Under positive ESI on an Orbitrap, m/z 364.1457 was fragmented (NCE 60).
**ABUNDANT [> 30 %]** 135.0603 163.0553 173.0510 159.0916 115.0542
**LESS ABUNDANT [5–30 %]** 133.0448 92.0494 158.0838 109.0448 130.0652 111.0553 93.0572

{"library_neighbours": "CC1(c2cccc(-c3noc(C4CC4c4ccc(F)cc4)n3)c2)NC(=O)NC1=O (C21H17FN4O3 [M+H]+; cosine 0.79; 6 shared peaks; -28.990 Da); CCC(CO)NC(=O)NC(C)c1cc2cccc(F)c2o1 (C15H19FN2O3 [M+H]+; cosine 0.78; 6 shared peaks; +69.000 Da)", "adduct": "[M+H]+", "formula": "C21H18FN3O2", "fragments": "163.0553 C10H8FO+; 159.0916 C10H11N2+; 135.0603 C9H8F+", "diagnostic_ions": "109.0448 = fluorobenzyl", "smiles": "c1cc(C2CC2C(=O)Nc2ccc(Oc3nccc(C)n3)cc2)ccc1F"}
